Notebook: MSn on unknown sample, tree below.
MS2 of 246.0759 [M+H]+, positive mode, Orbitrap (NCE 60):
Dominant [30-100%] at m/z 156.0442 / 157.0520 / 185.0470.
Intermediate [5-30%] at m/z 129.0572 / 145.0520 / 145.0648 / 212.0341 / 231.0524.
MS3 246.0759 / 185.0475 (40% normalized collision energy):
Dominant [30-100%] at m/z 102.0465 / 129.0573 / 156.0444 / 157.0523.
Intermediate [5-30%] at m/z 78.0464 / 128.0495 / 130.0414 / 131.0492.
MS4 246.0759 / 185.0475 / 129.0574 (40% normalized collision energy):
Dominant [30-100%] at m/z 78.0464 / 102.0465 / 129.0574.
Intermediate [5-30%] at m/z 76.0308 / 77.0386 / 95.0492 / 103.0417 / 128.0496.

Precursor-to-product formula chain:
C13H12NO4+, minus C2H5O2 gives C11H7NO2+, minus C2O2 gives C9H7N+
What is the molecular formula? C13H11NO4
Structure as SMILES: COc1ccccc1-c1ccc(C(=O)O)c(=O)[nH]1
